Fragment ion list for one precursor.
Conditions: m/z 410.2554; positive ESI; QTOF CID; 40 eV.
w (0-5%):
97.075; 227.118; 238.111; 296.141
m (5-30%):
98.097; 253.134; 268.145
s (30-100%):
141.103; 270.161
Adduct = [M+H]+
Formula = C23H31N5O2
Groups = methoxy, secondary amine, urea, benzene ring, piperidine, pyrimidine
Smiles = COc1ccccc1-c1ccnc(C2CCN(C(=O)NC3CCCCNC3)CC2)n1
